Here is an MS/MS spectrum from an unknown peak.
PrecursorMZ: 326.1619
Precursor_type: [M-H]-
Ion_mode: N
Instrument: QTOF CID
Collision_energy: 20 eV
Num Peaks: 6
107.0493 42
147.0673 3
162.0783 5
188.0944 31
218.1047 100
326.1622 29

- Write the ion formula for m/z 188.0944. C9H10N5-
- Give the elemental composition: C17H21N5O2
- Compute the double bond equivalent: 10
- Moieties: alcohol; benzene ring; pyrimidine
- Translate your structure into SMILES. CCc1cc(NCC(O)COc2cccc(C)c2)n2ncnc2n1
